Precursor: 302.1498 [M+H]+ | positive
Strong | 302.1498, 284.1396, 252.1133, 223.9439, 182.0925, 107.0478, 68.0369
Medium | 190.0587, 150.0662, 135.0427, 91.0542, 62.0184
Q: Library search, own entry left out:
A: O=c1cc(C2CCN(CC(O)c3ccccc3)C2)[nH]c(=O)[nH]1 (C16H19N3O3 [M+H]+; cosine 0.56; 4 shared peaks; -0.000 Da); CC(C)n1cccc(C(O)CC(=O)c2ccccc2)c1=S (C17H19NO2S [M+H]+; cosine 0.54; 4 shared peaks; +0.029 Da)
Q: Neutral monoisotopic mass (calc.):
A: 301.1426
Q: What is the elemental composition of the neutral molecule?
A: C16H19N3O3
Q: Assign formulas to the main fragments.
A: 284.1396 C16H18N3O2+; 252.1133 C15H14N3O+; 182.0925 C8H12N3O2+; 150.0662 C7H8N3O+; 135.0427 C6H5N3O+; 107.0478 C5H5N3+; 91.0542 C7H7+
Q: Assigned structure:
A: c1ccccc1C1(O)CN(c2cc(OC)nc(COC)n2)C1
Q: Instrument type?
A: Orbitrap ID-X, MSn scans merged into one pseudo-MS2
Q: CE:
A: merged NCE 20/30/40/45/60
